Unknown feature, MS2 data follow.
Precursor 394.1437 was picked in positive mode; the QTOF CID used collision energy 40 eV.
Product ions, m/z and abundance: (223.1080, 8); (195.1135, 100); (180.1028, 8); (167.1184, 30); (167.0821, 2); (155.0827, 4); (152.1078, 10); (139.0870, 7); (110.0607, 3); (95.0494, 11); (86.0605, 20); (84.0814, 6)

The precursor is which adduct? [M+H]+
Give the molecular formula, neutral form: C18H23N3O5S
Translate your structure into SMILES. CS(=O)(=O)c1cccc(NC(=O)CCCN2C(=O)NC3(CCCC3)C2=O)c1
What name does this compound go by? 4-{2,4-dioxo-1,3-diazaspiro[4.4]nonan-3-yl}-N-(3-methanesulfonylphenyl)butanamide
